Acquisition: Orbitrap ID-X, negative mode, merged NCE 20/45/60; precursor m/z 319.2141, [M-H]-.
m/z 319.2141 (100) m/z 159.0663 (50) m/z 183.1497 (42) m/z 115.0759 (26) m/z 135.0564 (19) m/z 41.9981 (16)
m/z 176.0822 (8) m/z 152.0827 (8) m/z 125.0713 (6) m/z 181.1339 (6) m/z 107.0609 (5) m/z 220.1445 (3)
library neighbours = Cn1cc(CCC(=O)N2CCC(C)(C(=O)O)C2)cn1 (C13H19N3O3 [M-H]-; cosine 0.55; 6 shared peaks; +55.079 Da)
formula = C17H28N4O2
fragments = 183.1497 C10H19N2O-, 176.0822 C9H10N3O-, 152.0827 C7H10N3O-, 135.0564 C7H7N2O-, 41.9981 CNO-
smiles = Cc1n[nH]c(C)c1CC(=O)N1CCC(C(=O)NCC(C)C)CC1
